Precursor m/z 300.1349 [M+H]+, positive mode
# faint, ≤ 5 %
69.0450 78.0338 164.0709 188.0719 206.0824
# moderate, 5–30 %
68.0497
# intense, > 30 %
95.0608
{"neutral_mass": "299.1270", "candidate_formulas": "C9H17N9OS (-0.2 ppm), C13H18FN3O4 (-1.7 ppm), C16H17N3O3 (+2.1 ppm), C14H14FN7 (-6.2 ppm), C11H17F4N3O2 (+6.5 ppm); 31 CHNOPSFCl formulas within 10 ppm", "formula": "C16H17N3O3", "fragments": "95.0608 C5H7N2+, 69.0450 C3H5N2+, 68.0497 C4H6N+", "name": "2-(1H-pyrazol-4-yl)ethyl 1-methyl-2-oxo-1,2,3,4-tetrahydroquinoline-6-carboxylate", "smiles": "CN1C(=O)CCc2cc(C(=O)OCCc3cn[nH]c3)ccc21", "instrument": "Bruker timsTOF Pro 2", "collision_energy": "40 eV", "ccs": "184.4"}
